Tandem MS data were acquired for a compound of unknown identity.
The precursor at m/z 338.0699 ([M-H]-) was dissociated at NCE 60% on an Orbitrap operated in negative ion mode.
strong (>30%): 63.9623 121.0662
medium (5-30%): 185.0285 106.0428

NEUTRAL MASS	339.0777
PRECURSOR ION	C15H16NO6S-
FORMULA	C15H17NO6S
SMILES	COc1ccc(S(=O)(=O)N(C)Cc2ccco2)c(CC(=O)O)c1
